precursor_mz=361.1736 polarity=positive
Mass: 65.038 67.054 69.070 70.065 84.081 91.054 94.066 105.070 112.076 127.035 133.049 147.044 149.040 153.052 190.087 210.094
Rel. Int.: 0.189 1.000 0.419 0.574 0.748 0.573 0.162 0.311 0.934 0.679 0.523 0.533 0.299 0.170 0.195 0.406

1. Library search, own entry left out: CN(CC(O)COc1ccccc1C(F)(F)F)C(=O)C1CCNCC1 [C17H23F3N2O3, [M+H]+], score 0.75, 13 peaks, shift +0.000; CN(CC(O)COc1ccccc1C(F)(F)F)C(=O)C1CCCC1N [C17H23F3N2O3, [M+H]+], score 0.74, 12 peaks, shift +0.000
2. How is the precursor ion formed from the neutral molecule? [M+H]+
3. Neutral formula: C17H23F3N2O3
4. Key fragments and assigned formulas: 147.044 C9H7O2+, 127.035 C7H5F2+, 112.076 C6H10NO+, 91.054 C7H7+, 84.081 C5H10N+, 70.065 C4H8N+, 69.070 C5H9+, 67.054 C5H7+
5. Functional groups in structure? amide; alcohol; primary amine; benzene ring; trifluoromethyl
6. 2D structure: C(=O)(C1CCC(N)C1)N(C)CC(O)COc1ccccc1C(F)(F)F
7. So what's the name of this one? 3-amino-N-{2-hydroxy-3-[2-(trifluoromethyl)phenoxy]propyl}-N-methylcyclopentane-1-carboxamide
8. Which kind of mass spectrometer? Bruker timsTOF Pro 2
9. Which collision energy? 60 eV
10. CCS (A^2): 179.6
